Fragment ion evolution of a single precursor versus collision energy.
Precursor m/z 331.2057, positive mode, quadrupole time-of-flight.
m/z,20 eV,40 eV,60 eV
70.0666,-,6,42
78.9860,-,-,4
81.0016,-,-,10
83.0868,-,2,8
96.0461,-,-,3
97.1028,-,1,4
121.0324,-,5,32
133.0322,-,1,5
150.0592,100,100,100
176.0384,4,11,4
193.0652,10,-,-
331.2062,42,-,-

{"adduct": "[M+H]+", "fragments": "176.0384 C6H10NO3S+; 150.0592 C5H12NO2S+; 121.0324 C4H9O2S+; 81.0016 CH5O2S+; 70.0666 C4H8N+", "formula": "C16H30N2O3S", "smiles": "C1C(S(C)(=O)=O)CCN1C(=O)NC1CCC(CC)(CC)CC1"}
